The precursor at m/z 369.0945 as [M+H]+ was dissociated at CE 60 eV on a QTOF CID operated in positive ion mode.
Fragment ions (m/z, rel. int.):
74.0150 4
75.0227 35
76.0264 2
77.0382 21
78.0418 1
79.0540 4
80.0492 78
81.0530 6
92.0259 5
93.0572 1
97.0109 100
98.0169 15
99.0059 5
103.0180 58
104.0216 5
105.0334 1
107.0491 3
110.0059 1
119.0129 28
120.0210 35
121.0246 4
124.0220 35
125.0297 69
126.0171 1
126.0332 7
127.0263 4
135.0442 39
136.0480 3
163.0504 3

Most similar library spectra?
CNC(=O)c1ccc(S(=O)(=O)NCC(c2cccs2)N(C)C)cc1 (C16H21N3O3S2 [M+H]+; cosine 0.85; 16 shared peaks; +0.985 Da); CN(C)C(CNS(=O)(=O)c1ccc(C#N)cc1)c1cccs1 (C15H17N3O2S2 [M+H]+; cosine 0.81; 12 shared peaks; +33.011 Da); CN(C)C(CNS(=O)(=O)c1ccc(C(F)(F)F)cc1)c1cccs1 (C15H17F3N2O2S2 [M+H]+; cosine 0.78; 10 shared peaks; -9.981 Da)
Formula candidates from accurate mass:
C16H20N2O4S2 (+2.1 ppm), C14H17N4O6P (-3.7 ppm), C10H21N6O3PS2 (+4.9 ppm), C18H21ClO4S (+6.3 ppm), C10H20ClF3N4O3S (-6.7 ppm); 153 CHNOPSFCl formulas within 10 ppm
Candidate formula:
C16H20N2O4S2
Precursor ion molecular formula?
C16H21N2O4S2+
Major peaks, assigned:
135.0442 C8H7O2+, 125.0297 C6H7NS+, 124.0220 C6H6NS+, 120.0210 C7H4O2+, 119.0129 C7H3O2+, 103.0180 C7H3O+, 97.0109 C5H5S+, 75.0227 C6H3+
Proposed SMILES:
COC(=O)c1ccc(S(=O)(=O)NCC(c2cccs2)N(C)C)cc1
